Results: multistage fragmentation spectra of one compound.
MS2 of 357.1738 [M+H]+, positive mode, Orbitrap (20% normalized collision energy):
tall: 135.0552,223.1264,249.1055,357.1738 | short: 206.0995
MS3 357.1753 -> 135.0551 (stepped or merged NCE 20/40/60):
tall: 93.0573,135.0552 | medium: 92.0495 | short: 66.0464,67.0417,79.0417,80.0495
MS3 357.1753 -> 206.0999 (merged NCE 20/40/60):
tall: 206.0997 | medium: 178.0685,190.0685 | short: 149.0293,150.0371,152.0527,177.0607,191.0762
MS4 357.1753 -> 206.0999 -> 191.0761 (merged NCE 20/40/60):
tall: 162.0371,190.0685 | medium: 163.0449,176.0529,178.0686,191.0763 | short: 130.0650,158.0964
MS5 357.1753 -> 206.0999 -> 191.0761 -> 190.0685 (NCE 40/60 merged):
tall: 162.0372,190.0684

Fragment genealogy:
C19H25N4OS+ -(C12H18N2S)-> C7H7N2O+
C19H25N4OS+ -(C7H9N3O)-> C12H16NS+ -(CH3)-> C11H13NS+ -(H)-> C11H12NS+
Which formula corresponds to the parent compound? C19H24N4OS
Resolved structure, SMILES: O=C(NCc1ccncc1)N1CCC(c2nc3c(s2)CCCC3)CC1
